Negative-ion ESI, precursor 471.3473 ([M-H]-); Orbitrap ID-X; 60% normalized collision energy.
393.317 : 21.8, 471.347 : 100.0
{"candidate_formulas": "C28H50F2OS (-1.0 ppm), C31H49FS (+1.4 ppm), C30H48O4 (-1.4 ppm), C23H45FN6O3 (+1.8 ppm); 18 CHNOPSFCl formulas within 5 ppm", "formula": "C30H48O4", "fragments": "393.317 C28H41O-", "class": "Prenol lipids / Triterpenoids", "smiles": "CC12CCC3(C(=O)O)CCC(C)(C)CC3C1=CCC1C3(C)CC(O)C(O)C(C)(C)C3CCC12C", "name": "Maslinic acid"}
